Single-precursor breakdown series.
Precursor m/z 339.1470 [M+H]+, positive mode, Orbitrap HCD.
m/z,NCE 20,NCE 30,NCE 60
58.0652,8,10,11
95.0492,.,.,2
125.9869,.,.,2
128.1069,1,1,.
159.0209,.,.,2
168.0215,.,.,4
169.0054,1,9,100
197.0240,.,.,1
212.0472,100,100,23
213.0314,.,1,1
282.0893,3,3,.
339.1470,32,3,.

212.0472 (C10H11ClNO2+) rules the low-energy spectrum, and 169.0054 (C8H6ClO2+) rules the high-energy one.
What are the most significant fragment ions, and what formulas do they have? 212.0472 C10H11ClNO2+, 169.0054 C8H6ClO2+, 58.0652 C3H8N+
MolecularFormula: C17H23ClN2O3
Any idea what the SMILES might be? C1CN(CC)CCC12OCCN2C(=O)c1ccc(OC)c(Cl)c1
